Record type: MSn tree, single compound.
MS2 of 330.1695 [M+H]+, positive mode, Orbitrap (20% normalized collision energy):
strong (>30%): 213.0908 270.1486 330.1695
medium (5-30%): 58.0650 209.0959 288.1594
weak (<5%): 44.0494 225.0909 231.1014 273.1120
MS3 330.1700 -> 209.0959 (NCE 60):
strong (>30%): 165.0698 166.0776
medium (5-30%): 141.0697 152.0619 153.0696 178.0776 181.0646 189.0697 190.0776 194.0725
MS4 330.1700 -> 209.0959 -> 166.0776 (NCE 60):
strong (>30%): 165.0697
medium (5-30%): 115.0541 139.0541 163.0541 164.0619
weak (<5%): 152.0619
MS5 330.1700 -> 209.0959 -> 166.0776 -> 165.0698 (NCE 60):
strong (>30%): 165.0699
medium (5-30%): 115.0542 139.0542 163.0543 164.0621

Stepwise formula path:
C19H24NO4+ -(C4H11NO3)-> C15H13O+ -(C2H3O)-> C13H10+ -(H)-> C13H9+
Q: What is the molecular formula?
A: C19H23NO4
Q: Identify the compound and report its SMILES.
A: COc1ccc2c3c1OC1CC(OC(C)=O)C=CC31CCN(C)C2
Q: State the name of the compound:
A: O-Acetylgalanthamine
